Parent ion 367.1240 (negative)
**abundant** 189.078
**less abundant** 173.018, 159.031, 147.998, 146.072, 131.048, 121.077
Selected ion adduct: [M-H]-
Monoisotopic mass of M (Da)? 368.1307
Formulas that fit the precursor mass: C20H26Cl2O2 (+0.8 ppm), C19H20N4O2S (+1.6 ppm), C16H30ClO3PS (-7.9 ppm), C8H17F5N8O3 (-8.4 ppm), C16H21F5N2S (-8.9 ppm); 105 CHNOPSFCl formulas within 10 ppm
Which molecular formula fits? C19H20N4O2S
Main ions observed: 173.018 C9H5N2S-; 146.072 C8H8N3-; 121.077 C7H9N2-
In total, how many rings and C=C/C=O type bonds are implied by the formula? 12
In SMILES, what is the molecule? C(=O)(Nc1nc(-c2ccccc2OCC)cs1)c1cn(C)nc1C1CC1
Instrument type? Bruker timsTOF Pro 2
Which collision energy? 60 eV
Collision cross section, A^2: 200.0
